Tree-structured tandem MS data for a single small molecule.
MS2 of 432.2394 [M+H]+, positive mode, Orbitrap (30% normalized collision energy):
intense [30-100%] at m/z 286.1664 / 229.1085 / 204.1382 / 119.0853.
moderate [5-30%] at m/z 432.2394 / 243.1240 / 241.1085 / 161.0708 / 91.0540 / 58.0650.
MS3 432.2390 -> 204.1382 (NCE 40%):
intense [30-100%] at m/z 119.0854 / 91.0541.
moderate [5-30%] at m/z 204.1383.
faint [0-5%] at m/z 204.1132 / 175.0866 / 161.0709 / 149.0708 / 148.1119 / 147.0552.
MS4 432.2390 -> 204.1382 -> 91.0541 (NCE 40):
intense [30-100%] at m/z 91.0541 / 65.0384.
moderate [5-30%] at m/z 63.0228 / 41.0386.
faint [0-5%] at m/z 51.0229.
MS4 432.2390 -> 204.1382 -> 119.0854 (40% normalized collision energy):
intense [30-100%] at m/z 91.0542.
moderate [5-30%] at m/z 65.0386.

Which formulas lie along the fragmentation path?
C25H30N5O2+ -(C12H12N4O)-> C13H18NO+ -(C6H11NO)-> C7H7+
C25H30N5O2+ -(C12H12N4O)-> C13H18NO+ -(C4H7NO)-> C9H11+
What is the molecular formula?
C25H29N5O2
Compound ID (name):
1-{4-[3-(3-CYCLOPROPYL-1,2,4-OXADIAZOL-5-YL)PYRIDIN-2-YL]-1,4-DIAZEPAN-1-YL}-2-PHENYLBUTAN-1-ONE
Any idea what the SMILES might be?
CCC(C(=O)N1CCCN(c2ncccc2-c2nc(C3CC3)no2)CC1)c1ccccc1
